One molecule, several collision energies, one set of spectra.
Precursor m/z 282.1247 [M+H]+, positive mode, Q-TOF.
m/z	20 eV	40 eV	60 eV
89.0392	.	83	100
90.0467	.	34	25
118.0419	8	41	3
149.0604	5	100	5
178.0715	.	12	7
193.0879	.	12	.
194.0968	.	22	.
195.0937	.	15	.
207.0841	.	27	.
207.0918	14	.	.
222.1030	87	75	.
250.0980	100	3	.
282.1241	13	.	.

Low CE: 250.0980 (C15H12N3O+) most intense. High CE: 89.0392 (C7H5+) most intense.
Formula	C16H15N3O2
Smiles	COCc1ccc(C(=O)Nc2cccc3cn[nH]c23)cc1
